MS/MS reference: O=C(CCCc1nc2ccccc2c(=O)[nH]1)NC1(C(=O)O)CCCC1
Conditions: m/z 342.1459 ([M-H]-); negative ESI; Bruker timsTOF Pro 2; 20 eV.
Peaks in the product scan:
peak_mz = 342.1453,324.1348,298.1553,213.0670,159.0564,128.0718
rel. int. = 99,11,5,100,4,38
Collision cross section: 180.5
